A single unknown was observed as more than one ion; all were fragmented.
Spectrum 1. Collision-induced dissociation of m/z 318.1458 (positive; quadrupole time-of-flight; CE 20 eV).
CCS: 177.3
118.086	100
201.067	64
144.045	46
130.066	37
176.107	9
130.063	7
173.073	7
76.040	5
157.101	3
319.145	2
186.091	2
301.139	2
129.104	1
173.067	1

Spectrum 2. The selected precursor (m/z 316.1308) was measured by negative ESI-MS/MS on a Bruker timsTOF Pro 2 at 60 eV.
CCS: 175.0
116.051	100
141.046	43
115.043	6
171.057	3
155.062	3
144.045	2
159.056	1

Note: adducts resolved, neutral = 317.1385 from 318.1458 as [M+H]+; 317.1381 from 316.1308 as [M-H]-.
Elemental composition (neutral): C16H19N3O4
Give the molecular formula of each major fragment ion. from the [M+H]+ precursor, 201.067 C11H9N2O2+, 173.073 C10H9N2O+, 144.045 C9H6NO+, 118.086 C5H12NO2+, 76.040 C2H6NO2+
Report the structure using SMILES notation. CC(C)N(CC(=O)O)C(=O)CNC(=O)c1cc2ccccc2[nH]1
Which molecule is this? 2-{2-[(1H-indol-2-yl)formamido]-N-(propan-2-yl)acetamido}acetic acid
